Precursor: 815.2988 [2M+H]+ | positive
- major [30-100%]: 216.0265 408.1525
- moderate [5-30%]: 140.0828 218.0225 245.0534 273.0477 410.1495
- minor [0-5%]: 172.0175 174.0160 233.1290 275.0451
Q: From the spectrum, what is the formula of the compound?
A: C18H25N5O2S2
Q: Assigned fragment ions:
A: 273.0477 C9H13N4O2S2+
Q: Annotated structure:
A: Cc1cc(C)c(NC(=O)CNC(=O)CSc2nnc(NC(C)C)s2)c(C)c1
Q: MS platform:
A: Bruker timsTOF Pro 2
Q: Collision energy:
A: 20/40/60 eV combined
Q: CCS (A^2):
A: 269.5
